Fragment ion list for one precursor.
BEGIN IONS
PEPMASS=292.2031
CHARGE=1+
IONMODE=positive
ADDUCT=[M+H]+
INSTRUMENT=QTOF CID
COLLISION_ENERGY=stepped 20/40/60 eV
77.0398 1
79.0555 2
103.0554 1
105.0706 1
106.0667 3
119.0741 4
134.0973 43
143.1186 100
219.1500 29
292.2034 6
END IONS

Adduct [M+H]+ -> M = 292.2031 - 1.0073 = 291.1958 Da
Against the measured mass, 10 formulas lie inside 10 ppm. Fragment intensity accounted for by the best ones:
C13H26FN3O3 0.0 ppm, 57%
C9H25N9S +1.6 ppm, 55%
C16H25N3O2 +3.9 ppm, 100%
C11H23F2N7 -8.5 ppm, 57%
C9H22FN9O +9.2 ppm, 75%
Fragment-based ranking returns C16H25N3O2; error = +3.9 ppm, RDBE = 6.
The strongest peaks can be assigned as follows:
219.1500 C13H19N2O+, loss of C3H7NO
143.1186 C7H15N2O+, loss of C9H11NO
134.0973 C9H12N+, loss of C7H14N2O2
119.0741 C8H9N+, loss of C8H17N2O2
106.0667 C7H8N+, loss of C9H18N2O2
Fragment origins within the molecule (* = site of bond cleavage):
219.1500 *CN(CC)CC(=O)Nc1cccc(CC)c1
143.1186 *CN(CC)CC(=O)NCC
119.0741 *Nc1cccc(CC)c1
106.0667 *Cc1cccc(N*)c1
Verdict: CCNC(=O)CN(CC)CC(=O)Nc1cccc(CC)c1 (formula C16H25N3O2).
